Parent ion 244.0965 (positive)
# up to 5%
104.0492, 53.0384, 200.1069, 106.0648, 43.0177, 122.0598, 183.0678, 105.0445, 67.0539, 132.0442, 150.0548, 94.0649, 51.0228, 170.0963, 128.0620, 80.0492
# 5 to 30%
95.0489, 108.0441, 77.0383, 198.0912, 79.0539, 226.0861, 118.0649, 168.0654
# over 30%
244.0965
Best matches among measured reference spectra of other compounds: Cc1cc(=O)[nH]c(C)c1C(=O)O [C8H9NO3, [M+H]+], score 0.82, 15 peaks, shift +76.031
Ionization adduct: [M+H]+
Formula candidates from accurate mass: C12H15F2NS (-0.4 ppm), C14H13NO3 (-1.3 ppm), C6H17N3O5S (+1.4 ppm), C9H14ClN5O (+2.2 ppm), C6H15ClFN5O2 (-2.5 ppm); 9 CHNOPSFCl formulas within 5 ppm
Best-fit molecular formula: C14H13NO3
Which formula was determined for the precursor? C14H14NO3+
Fragmentation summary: 226.0861 C14H12NO2+; 198.0912 C13H12NO+; 168.0654 C8H10NO3+; 108.0441 C6H6NO+; 104.0492 C7H6N+; 79.0539 C6H7+; 77.0383 C6H5+
Motif-indicating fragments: 77.0383 = phenyl
Name: 2,4-dimethyl-6-oxo-1-phenyl-1,6-dihydropyridine-3-carboxylic acid
What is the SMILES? Cc1cc(=O)n(-c2ccccc2)c(C)c1C(=O)O
Which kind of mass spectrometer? Orbitrap ID-X
CE: merged NCE 20/45/60
